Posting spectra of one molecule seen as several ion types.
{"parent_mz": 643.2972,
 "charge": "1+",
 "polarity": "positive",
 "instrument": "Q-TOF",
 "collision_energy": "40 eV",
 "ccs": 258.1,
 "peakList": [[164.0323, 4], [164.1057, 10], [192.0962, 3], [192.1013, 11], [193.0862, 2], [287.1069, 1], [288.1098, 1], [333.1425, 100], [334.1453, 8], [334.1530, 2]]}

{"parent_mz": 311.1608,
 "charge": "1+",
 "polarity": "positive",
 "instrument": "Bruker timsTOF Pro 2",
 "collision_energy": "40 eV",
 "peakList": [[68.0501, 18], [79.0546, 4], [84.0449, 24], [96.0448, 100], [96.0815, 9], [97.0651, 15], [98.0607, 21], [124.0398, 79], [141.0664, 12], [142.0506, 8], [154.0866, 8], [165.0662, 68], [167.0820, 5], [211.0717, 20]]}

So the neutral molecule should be 310.1540 from 643.2972 as [2M+Na]+; 310.1535 from 311.1608 as [M+H]+.
formula: C15H22N2O5
fragments: from the [M+H]+ precursor, 165.0662 C8H9N2O2+, 124.0398 C6H6NO2+, 98.0607 C5H8NO+, 96.0448 C5H6NO+, 84.0449 C4H6NO+
smiles: CCOC1CC(NC(=O)c2oc(C)nc2C)(C(=O)O)C1(C)C
